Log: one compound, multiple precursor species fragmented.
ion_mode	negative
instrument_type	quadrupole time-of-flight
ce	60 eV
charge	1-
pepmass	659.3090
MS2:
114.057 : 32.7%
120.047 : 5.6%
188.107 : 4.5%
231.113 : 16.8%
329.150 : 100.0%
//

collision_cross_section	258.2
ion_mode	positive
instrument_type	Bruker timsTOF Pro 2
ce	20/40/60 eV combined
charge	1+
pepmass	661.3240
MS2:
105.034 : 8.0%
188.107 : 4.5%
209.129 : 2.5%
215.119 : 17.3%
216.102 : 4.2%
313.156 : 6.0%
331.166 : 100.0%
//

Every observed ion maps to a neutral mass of 330.1581 from 659.3090 as [2M-H]-; 330.1584 from 661.3240 as [2M+H]+.
FORMULA: C18H22N2O4
FRAGMENTS: from the [2M+H]+ precursor, 331.166 C18H23N2O4+, 313.156 C18H21N2O3+, 215.119 C13H15N2O+, 188.107 C12H14NO+, 105.034 C7H5O+
SMILES: O=C(NCC1(C(=O)O)CC1)C1CCN(C(=O)c2ccccc2)CC1
